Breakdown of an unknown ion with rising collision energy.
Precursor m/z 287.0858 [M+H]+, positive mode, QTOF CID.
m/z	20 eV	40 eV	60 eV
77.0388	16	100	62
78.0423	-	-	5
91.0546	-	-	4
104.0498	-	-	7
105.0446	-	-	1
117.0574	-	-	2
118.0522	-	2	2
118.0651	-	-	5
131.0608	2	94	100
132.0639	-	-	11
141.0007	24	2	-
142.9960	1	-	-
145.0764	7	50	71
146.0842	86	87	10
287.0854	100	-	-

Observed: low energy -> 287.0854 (C15H15N2O2S+) base peak; high energy -> 131.0608 (C8H7N2+) base peak.
{"fragments": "146.0842 C9H10N2+, 145.0764 C9H9N2+, 141.0007 C6H5O2S+, 131.0608 C8H7N2+, 77.0388 C6H5+", "formula": "C15H14N2O2S", "smiles": "c1(S(=O)(=O)n2cnc3cc(C)c(C)cc32)ccccc1"}
